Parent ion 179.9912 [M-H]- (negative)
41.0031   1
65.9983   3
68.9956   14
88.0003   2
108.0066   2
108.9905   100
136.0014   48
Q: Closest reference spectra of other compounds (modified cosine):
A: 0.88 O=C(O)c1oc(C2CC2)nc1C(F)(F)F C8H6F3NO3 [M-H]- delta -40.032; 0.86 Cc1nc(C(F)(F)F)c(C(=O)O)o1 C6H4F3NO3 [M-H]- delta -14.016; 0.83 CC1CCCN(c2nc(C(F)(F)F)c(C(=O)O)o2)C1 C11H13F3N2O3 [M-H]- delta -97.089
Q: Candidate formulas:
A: C5H2F3NO3 (-1.1 ppm)
Q: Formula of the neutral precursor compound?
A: C5H2F3NO3
Q: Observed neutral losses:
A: CO2 (carbon dioxide) to 136.0014
Q: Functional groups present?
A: carboxylic acid, trifluoromethyl
Q: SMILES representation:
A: O=C(O)c1ocnc1C(F)(F)F
Q: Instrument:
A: Orbitrap ID-X, MSn scans merged into one pseudo-MS2
Q: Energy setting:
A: stepped or merged NCE 15/20/40/60
